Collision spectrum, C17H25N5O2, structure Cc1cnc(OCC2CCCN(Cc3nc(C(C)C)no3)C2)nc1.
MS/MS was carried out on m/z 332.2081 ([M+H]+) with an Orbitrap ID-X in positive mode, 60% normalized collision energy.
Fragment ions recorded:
44.0493(17), 55.0288(31), 58.0648(100), 97.0757(10), 98.0709(25), 98.0961(19), 110.0960(54), 152.1177(16), 180.1129(28)
